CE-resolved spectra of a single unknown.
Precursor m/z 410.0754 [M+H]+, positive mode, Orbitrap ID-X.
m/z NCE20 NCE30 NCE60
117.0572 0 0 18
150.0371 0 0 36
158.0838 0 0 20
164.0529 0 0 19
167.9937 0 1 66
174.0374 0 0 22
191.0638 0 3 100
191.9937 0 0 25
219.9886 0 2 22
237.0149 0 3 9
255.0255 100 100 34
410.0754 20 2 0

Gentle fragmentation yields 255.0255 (C10H11N2O2S2+) as the main ion, while stronger fragmentation makes 191.0638 (C10H11N2S+) the main ion.
Which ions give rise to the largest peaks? 255.0255 C10H11N2O2S2+, 191.0638 C10H11N2S+, 174.0374 C10H8NS+, 167.9937 C7H6NS2+, 117.0572 C8H7N+
State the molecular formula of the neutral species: C18H20ClN3O2S2
Please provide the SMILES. Cc1cc(-c2c(C)sc(C)c2S(=O)(=O)NCCc2ccc(Cl)cc2)n[nH]1
Compound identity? N-[2-(4-CHLOROPHENYL)ETHYL]-2,5-DIMETHYL-4-(3-METHYL-1H-PYRAZOL-5-YL)THIOPHENE-3-SULFONAMIDE
